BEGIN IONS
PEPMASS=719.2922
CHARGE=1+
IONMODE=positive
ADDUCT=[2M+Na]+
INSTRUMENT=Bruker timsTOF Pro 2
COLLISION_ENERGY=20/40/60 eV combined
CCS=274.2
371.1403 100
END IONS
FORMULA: C18H24N2O3S
FRAGMENTS: 371.1403 C18H24N2NaO3S+
RDBE: 8
